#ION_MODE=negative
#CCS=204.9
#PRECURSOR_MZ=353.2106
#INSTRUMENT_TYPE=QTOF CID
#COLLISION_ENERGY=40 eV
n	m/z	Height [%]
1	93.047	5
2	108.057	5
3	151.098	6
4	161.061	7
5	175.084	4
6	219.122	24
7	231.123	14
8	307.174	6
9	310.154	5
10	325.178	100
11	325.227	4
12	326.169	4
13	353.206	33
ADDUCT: [M-H]-
FORMULA: C19H26N6O
NEUTRAL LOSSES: C2H4 (ethylene) to 325.178
GROUPS: amide; pyridine; pyrrolidine
SMILES: C1CCC1c1nnc(CNC(=O)C2CN(c3ccccn3)CC2C)n1C
